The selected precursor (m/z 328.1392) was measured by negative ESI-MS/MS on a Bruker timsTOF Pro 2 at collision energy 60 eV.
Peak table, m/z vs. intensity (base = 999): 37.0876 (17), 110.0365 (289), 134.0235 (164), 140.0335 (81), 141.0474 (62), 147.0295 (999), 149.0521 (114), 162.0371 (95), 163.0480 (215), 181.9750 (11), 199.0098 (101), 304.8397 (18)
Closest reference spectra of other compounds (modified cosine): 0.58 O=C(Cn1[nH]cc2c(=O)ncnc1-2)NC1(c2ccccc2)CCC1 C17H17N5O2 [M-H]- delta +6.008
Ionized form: [M-H]-
Formula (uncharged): C14H18F3N5O
Annotation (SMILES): C1C(c2nc(C)no2)N(C)CCN1Cc1ccc(C(F)(F)F)[nH]1
